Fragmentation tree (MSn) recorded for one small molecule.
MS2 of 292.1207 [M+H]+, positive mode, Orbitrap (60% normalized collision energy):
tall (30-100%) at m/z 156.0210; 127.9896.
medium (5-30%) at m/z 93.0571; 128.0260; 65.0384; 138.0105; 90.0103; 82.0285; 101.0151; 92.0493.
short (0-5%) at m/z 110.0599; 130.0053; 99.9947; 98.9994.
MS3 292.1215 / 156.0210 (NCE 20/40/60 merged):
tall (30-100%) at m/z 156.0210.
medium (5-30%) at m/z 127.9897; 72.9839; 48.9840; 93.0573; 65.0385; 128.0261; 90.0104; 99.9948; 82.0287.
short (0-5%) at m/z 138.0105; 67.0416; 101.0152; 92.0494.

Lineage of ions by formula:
C15H19ClN3O+, minus C8H12N2 gives C7H7ClNO+
{"formula": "C15H18ClN3O", "smiles": "CCn1cc(Cl)cc1C(=O)NCC(N)c1ccccc1"}
